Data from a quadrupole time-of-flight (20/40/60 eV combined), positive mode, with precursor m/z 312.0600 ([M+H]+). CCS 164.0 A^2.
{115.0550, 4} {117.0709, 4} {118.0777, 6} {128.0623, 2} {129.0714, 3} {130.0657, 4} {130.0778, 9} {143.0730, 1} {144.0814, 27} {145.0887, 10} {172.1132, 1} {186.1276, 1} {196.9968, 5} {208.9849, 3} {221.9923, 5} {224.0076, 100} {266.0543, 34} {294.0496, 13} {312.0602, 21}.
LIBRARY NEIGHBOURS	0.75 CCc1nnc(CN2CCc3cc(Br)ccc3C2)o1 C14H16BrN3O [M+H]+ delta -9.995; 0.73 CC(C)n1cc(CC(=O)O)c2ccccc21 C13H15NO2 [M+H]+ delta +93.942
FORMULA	C14H18BrNO2
RDBE	6
GROUPS	amide; alcohol; benzene ring; aryl bromide
SMILES	Cc1cc(Br)c2c(c1)CN(C(=O)C(C)(C)O)CC2
